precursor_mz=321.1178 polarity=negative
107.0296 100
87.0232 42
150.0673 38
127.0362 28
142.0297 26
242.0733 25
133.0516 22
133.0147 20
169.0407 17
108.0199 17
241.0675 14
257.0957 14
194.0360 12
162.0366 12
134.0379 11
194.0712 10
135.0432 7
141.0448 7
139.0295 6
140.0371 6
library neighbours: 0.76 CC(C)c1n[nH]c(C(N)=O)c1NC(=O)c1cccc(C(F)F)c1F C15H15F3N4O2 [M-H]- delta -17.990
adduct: [M-H]-
neutral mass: 322.1241
candidate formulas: C15H16F2N4O2 (+2.9 ppm), C9H19ClN8O3 (-5.5 ppm), C12H23ClN4O2S (+6.4 ppm), C14H18N4O5 (-8.2 ppm); 49 CHNOPSFCl formulas within 10 ppm
formula: C15H16F2N4O2
fragments: 242.0733 C13H9FN3O-; 150.0673 C7H8N3O-; 133.0516 C6H5N4-; 133.0147 C5HN4O-; 127.0362 C7H5F2-; 108.0199 C4H2N3O-; 107.0296 C7H4F-; 87.0232 C7H3-
groups: amide; benzene ring; pyrazole
smiles: CC(C)c1n[nH]c(C(N)=O)c1NC(=O)c1cccc(C(F)F)c1
name: 4-[3-(difluoromethyl)benzamido]-3-(propan-2-yl)-1H-pyrazole-5-carboxamide
instrument: Bruker timsTOF Pro 2
collision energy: 60 eV
ccs: 185.9
